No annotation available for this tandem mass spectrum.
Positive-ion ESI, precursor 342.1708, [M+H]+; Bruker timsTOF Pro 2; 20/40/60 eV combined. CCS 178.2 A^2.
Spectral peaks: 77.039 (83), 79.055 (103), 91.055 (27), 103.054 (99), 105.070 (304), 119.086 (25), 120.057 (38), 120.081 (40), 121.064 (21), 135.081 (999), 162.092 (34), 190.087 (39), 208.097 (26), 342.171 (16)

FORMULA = C20H23NO4
NAME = 3-{[1-(2-methoxyphenyl)ethyl]carbamoyl}-2-methyl-2-phenylpropanoic acid
SMILES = COc1ccccc1C(C)NC(=O)CC(C)(C(=O)O)c1ccccc1
